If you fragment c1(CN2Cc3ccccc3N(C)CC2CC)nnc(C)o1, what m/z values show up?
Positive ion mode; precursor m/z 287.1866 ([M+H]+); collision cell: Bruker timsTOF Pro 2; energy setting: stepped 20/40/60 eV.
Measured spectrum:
Mz:91.055; intensity:85 / Mz:118.065; intensity:114 / Mz:132.081; intensity:138 / Mz:134.097; intensity:212 / Mz:144.081; intensity:80 / Mz:160.113; intensity:208 / Mz:203.155; intensity:999
CCS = 164.5
